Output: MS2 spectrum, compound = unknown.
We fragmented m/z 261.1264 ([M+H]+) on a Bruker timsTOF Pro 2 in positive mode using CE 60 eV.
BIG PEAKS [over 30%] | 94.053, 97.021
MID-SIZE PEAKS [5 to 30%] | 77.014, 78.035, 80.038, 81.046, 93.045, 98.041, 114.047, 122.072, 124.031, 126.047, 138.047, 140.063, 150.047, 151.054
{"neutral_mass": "260.1186", "fragments": "150.047 C7H5FN3+, 126.047 C5H5FN3+, 124.031 C5H3FN3+, 122.072 C6H8N3+, 114.047 C4H5FN3+, 97.021 C4H2FN2+, 81.046 C4H5N2+, 77.014 C4HN2+", "formula": "C12H13FN6", "rdbe": "9", "smiles": "Fc1cnc(N2CCN(c3ccnnc3)CC2)nc1", "name": "5-fluoro-2-[4-(pyridazin-4-yl)piperazin-1-yl]pyrimidine"}
